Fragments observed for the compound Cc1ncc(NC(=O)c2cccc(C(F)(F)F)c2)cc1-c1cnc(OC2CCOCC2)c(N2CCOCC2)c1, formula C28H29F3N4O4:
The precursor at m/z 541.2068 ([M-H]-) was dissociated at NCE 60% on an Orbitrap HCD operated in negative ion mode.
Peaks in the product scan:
mz,intensity,formula
145.027,999,C7H4F3-
267.088,205,
268.109,100,C15H14N3O2-
281.103,484,C15H13N4O2-
293.104,117,C16H13N4O2-
311.114,924,C16H15N4O3-
358.079,332,
384.095,305,
385.094,171,
397.090,915,
398.111,761,
399.115,287,
409.126,147,
411.106,193,
425.122,571,
457.148,740,
